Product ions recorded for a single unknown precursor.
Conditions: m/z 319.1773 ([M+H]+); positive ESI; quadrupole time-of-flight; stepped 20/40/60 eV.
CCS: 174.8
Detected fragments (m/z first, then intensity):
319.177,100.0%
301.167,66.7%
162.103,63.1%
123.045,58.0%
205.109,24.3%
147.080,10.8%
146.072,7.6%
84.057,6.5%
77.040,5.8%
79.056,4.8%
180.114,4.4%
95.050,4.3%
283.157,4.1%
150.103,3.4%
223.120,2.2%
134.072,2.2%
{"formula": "C16H22N4O3", "smiles": "CCc1ccoc1C(=O)NCC1CC(c2nncn2C)CC1O", "name": "3-ethyl-N-{[(1R,2R,4S)-2-hydroxy-4-(4-methyl-4H-1,2,4-triazol-3-yl)cyclopentyl]methyl}furan-2-carboxamide"}
